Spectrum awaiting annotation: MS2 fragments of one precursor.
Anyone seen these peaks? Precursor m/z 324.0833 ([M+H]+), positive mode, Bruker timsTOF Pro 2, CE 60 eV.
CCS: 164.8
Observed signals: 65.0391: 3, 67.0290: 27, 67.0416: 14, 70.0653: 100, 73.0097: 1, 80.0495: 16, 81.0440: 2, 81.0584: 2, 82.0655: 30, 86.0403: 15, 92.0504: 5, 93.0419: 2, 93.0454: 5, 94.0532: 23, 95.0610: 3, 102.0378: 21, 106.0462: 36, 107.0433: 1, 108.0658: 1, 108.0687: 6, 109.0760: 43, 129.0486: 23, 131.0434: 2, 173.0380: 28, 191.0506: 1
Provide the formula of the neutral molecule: C11H15F2N3O4S. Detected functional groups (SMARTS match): carboxylic acid; sulfonamide; pyrrolidine; imidazole. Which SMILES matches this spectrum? CC(C)c1nc(S(=O)(=O)N2CC(F)(F)CC2C(=O)O)c[nH]1. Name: (2R)-4,4-difluoro-1-{[2-(propan-2-yl)-1H-imidazol-4-yl]sulfonyl}pyrrolidine-2-carboxylic acid.
